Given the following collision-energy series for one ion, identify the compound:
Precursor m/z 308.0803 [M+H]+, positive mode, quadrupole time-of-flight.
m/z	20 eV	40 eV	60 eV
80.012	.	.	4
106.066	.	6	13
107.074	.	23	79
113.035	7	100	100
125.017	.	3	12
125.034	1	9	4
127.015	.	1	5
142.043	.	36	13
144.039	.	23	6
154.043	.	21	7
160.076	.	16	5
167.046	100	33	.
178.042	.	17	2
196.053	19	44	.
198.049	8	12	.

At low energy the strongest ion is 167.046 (C7H7N2O3+), but at high energy 113.035 (C4H5N2O2+) outgrows it.
{"formula": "C14H14ClN3O3", "smiles": "c1(Cl)cc(NC(=O)CCn2[nH]c(=O)ccc2=O)ccc1C"}
